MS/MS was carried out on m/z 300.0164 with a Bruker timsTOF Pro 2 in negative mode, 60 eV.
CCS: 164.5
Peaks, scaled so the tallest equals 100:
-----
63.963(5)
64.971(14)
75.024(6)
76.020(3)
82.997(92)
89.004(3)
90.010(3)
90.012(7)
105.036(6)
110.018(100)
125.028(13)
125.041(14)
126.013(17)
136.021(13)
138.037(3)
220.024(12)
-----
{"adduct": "[M-H]-", "formula": "C12H12FNO3S2", "groups": "methoxy; sulfonamide; benzene ring; thiophene; aryl fluoride", "smiles": "COc1cc(S(=O)(=O)NCc2cccs2)ccc1F"}
